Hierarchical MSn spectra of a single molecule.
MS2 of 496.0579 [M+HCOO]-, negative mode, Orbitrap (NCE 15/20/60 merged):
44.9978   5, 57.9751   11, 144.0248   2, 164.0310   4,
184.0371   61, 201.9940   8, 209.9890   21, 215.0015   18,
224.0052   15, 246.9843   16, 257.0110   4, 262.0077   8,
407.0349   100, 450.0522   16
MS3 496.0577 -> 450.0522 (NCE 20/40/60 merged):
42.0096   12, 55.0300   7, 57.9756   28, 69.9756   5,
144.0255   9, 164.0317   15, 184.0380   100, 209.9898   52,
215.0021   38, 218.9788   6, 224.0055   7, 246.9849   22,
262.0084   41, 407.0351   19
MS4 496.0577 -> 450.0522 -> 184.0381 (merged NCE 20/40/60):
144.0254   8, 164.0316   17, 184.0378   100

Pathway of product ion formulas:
C19H14ClF3N7O2S- -(CH2O2)-> C18H12ClF3N7S-
{"formula": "C18H13ClF3N7S", "smiles": "Cn1c(SCc2nnnn2-c2ccc(C(F)(F)F)cc2)nnc1-c1ccccc1Cl"}
